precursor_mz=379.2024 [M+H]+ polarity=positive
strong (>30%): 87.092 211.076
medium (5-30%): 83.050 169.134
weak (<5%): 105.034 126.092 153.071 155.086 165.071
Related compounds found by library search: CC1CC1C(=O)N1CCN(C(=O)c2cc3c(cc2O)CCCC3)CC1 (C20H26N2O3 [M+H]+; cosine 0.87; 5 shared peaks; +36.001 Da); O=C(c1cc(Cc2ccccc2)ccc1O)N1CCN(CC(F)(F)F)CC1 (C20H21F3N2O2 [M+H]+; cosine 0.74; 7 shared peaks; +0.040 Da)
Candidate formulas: C23H26N2O3 (+2.1 ppm), C14H31N6O2PS (-4.1 ppm), C17H31FN2O4S (-9.9 ppm); 62 CHNOPSFCl formulas within 10 ppm
Which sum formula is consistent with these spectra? C23H26N2O3
Proposed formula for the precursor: C23H27N2O3+
Interpreted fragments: 211.076 C14H11O2+, 87.092 C4H11N2+, 83.050 C5H7O+
Identify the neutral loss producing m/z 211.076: C9H16N2O
Output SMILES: c1(C(=O)N2CCN(C(=O)C3CC3C)CC2)cc(Cc2ccccc2)ccc1O
Give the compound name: 4-benzyl-2-[4-(2-methylcyclopropanecarbonyl)piperazine-1-carbonyl]phenol
Instrument: Bruker timsTOF Pro 2
CE: 40 eV
Collision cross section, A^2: 195.7
